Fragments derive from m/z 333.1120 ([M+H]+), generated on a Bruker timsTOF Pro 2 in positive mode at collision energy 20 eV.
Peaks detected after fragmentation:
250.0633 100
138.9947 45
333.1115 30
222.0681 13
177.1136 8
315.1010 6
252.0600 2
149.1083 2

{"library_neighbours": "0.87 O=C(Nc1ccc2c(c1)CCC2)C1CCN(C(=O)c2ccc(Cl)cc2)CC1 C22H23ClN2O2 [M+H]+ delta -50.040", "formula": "C16H17ClN4O2", "smiles": "O=C(Nc1cn[nH]c1)C1CCCN(C(=O)c2ccc(Cl)cc2)C1"}
